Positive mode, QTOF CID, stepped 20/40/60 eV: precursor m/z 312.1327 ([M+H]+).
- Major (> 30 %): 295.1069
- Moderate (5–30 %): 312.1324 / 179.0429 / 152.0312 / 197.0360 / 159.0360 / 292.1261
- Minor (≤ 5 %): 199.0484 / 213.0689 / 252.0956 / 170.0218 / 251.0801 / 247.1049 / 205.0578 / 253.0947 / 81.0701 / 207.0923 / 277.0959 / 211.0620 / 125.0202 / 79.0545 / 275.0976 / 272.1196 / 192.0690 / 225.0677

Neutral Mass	311.1245
Precursor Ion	C15H17F3N3O+
Fragments	295.1069 C15H14F3N2O+; 292.1261 C15H16F2N3O+; 253.0947 C13H12F3N2+; 252.0956 C12H12F2N3O+; 251.0801 C13H10F3N2+; 199.0484 C9H6F3N2+; 170.0218 C8H3F3N+; 152.0312 C8H4F2N+
Formula	C15H16F3N3O
Groups	amide, aniline nitrogen, nitrile, benzene ring, piperidine, trifluoromethyl
Smiles	N#Cc1cc(N2CCCC(CC(N)=O)C2)ccc1C(F)(F)F
Name	2-{1-[3-cyano-4-(trifluoromethyl)phenyl]piperidin-3-yl}acetamide
